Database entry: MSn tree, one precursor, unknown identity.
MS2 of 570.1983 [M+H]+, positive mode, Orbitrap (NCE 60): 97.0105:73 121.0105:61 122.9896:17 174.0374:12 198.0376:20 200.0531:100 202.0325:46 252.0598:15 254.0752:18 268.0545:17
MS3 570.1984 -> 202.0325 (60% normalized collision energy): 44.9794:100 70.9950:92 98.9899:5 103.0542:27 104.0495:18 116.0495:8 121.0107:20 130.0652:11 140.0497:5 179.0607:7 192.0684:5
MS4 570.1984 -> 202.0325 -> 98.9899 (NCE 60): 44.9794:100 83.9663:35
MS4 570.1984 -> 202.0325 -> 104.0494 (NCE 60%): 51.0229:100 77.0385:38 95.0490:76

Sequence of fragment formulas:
C31H32N5O2S2+ -(C20H24N4OS)-> C11H8NOS+ -(C4H2OS)-> C7H6N+
1. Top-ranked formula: C31H31N5O2S2
2. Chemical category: Benzene and substituted derivatives / Anilides
3. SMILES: COCCCc1sc(-c2ccccc2)nc1C(=O)Nc1ccccc1-c1nc2cc(CN3CCCC3)cnc2s1
